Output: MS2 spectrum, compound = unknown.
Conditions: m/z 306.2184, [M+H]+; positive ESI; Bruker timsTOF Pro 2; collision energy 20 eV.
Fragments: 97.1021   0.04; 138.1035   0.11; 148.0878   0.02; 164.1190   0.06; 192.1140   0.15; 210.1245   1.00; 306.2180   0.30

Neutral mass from [M+H]+: 306.2184 - 1.0073 = 305.2111 Da.
9 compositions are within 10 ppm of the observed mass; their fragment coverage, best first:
C14H28FN3O3 -1.1 ppm, 100%
C17H27N3O2 +2.6 ppm, 100%
C15H32NO3P -2.8 ppm, 100%
C10H27N9S +0.4 ppm, 94%
C16H32ClNO2 -3.4 ppm, 92%
Tied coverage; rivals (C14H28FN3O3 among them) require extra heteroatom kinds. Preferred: C17H27N3O2, +2.6 ppm, RDBE 6.
Fragment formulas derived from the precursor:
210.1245 C10H16N3O2+, loss of C7H12
192.1140 C10H14N3O+, loss of C7H14O
164.1190 C9H14N3+, loss of C8H14O2
138.1035 C7H12N3+, loss of C10H16O2
97.1021 C7H13+, loss of C10H15N3O2
Substructure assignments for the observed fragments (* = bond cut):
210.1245 *OC(C)C(=O)Nc1[nH]nc(C2CC2)c1C
192.1140 *C(C)C(=O)Nc1[nH]nc(C2CC2)c1C
138.1035 *Nc1[nH]nc(C2CC2)c1C
97.1021 *C1CCCC(C)C1
Record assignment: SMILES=Cc1c(C2CC2)n[nH]c1NC(=O)C(C)OC1CCCC(C)C1; formula=C17H27N3O2
